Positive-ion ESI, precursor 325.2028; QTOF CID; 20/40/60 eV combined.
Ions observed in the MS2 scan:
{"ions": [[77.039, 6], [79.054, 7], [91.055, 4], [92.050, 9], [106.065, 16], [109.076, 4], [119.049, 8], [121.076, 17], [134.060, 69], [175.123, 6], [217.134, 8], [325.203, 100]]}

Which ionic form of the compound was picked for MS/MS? [M+H]+
Neutral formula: C19H24N4O
Diagnostic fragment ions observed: 91.055 = benzyl/tropylium, 77.039 = phenyl
Annotated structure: c1(C)cccc(NCC2CCN(Cc3cccc(C(N)=O)c3)C2)n1
